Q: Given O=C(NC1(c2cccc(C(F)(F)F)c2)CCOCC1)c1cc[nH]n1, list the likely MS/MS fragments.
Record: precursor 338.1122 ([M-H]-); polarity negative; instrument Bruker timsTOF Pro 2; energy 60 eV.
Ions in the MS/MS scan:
Mass | I(rel) [%]
67.031 | 46
68.026 | 3
109.041 | 4
109.043 | 9
109.045 | 6
110.033 | 4
121.040 | 4
134.071 | 6
134.074 | 6
145.027 | 100
162.068 | 34
197.057 | 8
212.032 | 31
224.030 | 6
224.033 | 5
262.059 | 7
263.066 | 3
270.081 | 3
278.054 | 5
Collision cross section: 178.4
